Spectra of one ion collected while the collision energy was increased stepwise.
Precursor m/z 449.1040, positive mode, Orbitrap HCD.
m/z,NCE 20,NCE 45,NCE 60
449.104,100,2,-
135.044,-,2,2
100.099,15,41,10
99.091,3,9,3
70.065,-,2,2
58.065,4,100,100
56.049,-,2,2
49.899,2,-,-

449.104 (C20H22ClN4O4S+) rules the low-energy spectrum, and 58.065 (C3H8N+) rules the high-energy one.
{"adduct": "[M+H]+", "fragments": "100.099 C5H12N2+, 58.065 C3H8N+", "formula": "C20H21ClN4O4S", "name": "1-{4-CHLORO-3-[5-(4-METHOXYPHENYL)-1,3,4-OXADIAZOL-2-YL]BENZENESULFONYL}-4-METHYLPIPERAZINE", "smiles": "c1(S(=O)(=O)N2CCN(C)CC2)ccc(Cl)c(-c2nnc(-c3ccc(OC)cc3)o2)c1"}
